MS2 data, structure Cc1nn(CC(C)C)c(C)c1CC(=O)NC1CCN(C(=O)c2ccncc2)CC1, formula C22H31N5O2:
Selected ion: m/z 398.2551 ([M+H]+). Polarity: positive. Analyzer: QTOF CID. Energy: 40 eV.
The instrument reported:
Strong, >30%: 109.0764 [C6H9N2+],165.1390 [C10H17N2+]. Medium, 5-30%: 106.0293 [C6H4NO+],137.0713 [C7H9N2O+],189.1029 [C11H13N2O+],193.1348 [C11H17N2O+],206.1294 [C11H16N3O+],398.2550 [C22H32N5O2+]. Weak, <5%: 342.1941 [C18H24N5O2+].
CCS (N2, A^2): 195.7
